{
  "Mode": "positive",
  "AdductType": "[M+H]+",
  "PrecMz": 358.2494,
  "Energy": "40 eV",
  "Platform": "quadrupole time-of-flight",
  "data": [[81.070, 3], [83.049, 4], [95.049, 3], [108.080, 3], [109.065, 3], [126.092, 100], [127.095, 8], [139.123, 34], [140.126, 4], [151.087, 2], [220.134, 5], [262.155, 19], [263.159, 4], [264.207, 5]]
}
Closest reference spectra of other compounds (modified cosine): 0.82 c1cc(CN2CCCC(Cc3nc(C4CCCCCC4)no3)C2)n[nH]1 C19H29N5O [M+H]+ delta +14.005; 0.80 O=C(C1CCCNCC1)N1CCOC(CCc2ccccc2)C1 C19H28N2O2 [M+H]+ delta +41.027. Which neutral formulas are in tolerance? C21H31N3O2 (+1.4 ppm), C18H35ClF3N (+3.1 ppm), C20H36ClNO2 (-3.7 ppm); 23 CHNOPSFCl formulas within 10 ppm. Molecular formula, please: C21H31N3O2. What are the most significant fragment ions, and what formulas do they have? 262.155 C14H20N3O2+; 139.123 C8H15N2+; 126.092 C7H12NO+. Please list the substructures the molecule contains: amide, piperidine, alkyne. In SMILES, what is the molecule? C#CCCCC(=O)N1CCCC(Cc2nc(C3CCCCCC3)no2)C1. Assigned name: 1-{3-[(3-cycloheptyl-1,2,4-oxadiazol-5-yl)methyl]piperidin-1-yl}hex-5-yn-1-one.
